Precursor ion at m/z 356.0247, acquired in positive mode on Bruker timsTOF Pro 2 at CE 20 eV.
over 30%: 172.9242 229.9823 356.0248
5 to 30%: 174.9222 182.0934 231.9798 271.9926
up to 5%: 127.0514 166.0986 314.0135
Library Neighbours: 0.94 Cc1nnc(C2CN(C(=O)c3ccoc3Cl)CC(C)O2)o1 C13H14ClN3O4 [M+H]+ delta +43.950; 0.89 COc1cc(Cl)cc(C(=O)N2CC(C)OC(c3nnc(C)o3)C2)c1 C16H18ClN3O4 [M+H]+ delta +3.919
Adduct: [M+H]+
Neutral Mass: 355.0168
Formula: C13H14BrN3O4
Smiles: Cc1nnc(C2CN(C(=O)c3ccoc3Br)CC(C)O2)o1
